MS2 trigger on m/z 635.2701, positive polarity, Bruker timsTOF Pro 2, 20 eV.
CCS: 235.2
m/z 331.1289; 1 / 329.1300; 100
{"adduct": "[2M+Na]+", "formula": "C16H22N2O2S"}
